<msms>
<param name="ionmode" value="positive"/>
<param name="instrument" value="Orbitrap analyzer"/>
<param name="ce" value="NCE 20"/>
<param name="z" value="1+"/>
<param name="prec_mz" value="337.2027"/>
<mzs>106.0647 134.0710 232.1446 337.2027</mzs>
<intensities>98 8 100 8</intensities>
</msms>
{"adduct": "[M+H]+", "neutral_mass": "336.1950", "candidate_formulas": "C20H24N4O (+1.2 ppm), C12H25F5N4O (+1.7 ppm), C20H32S2 (+2.6 ppm), C18H29N2O2P (-3.7 ppm), C19H29ClN2O (-4.2 ppm); 13 CHNOPSFCl formulas within 5 ppm", "formula": "C20H24N4O", "fragments": "232.1446 C13H18N3O+; 134.0710 C7H8N3+; 106.0647 C7H8N+", "smiles": "CCC(CC)C(=O)Nc1nc2ccccc2n1CCc1ccccn1"}
